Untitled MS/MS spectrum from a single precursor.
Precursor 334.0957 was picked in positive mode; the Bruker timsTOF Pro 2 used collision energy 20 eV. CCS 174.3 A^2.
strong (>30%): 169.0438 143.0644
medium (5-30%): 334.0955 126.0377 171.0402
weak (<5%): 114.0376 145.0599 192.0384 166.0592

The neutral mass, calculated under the [M+H]+ assumption, is 334.0957 - 1.0073 = 333.0884 Da.
74 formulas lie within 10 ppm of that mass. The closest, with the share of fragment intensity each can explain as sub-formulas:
C9H15F4N5O2S +0.5 ppm, 100%
C10H19F3N3O2PS -1.0 ppm, 100%
C14H15N5O3S -3.4 ppm, 100%
C12H14F3N5OS +3.9 ppm, 100%
Candidates C12H14F3N5OS and C14H15N5O3S explain the spectrum equally; C12H14F3N5OS is correct (+3.9 ppm, RDBE 7).
My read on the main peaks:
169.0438 C7H9N2OS+, loss of C5H6F3N3
126.0377 C6H8NS+, loss of C6H7F3N4O
114.0376 C5H8NS+, loss of C7H7F3N4O
Bond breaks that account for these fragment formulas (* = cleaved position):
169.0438 *C(=O)NCCc1ncc(C)s1
126.0377 *CCc1ncc(C)s1
114.0376 *Cc1ncc(C)s1
So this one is 3-[2-(5-methyl-1,3-thiazol-2-yl)ethyl]-1-[1-(2,2,2-trifluoroethyl)-1H-pyrazol-4-yl]urea, C12H14F3N5OS, with SMILES Cc1cnc(CCNC(=O)Nc2cnn(CC(F)(F)F)c2)s1.
